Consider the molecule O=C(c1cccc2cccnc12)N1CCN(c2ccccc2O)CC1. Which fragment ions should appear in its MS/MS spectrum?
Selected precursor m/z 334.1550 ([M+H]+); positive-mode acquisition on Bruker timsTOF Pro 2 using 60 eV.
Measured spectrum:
1) 77.039=4
2) 101.039=11
3) 128.050=100
4) 156.045=29
